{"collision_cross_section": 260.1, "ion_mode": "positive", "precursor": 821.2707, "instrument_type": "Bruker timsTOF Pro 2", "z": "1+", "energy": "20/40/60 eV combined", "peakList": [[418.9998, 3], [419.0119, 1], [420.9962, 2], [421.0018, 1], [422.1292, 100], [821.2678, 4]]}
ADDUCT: [2M+Na]+
FORMULA: C18H20F3N3O4
RDBE: 9
